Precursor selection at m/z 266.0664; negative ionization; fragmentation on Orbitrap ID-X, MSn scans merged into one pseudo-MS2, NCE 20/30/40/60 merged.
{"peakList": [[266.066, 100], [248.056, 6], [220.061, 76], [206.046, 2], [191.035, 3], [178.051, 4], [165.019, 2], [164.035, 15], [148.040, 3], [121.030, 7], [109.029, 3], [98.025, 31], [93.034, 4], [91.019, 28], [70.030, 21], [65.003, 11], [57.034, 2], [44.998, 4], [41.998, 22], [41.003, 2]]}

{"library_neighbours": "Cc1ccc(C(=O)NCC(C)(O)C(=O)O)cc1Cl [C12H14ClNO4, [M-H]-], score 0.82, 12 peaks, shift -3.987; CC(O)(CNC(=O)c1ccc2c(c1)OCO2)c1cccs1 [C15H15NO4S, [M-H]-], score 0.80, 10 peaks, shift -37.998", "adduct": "[M-H]-", "candidate_formulas": "C7H14ClN5O4 (+0.9 ppm), C12H13NO6 (-2.3 ppm), C7H13F4NO5 (+2.6 ppm), C13H14FNO2S (+2.8 ppm), C10H13ClF3N3 (-5.0 ppm); 10 CHNOPSFCl formulas within 5 ppm", "formula": "C12H13NO6", "diagnostic_ions": "41.998 = cyanate", "smiles": "CC(O)(CNC(=O)c1ccc2c(c1)OCO2)C(=O)O"}
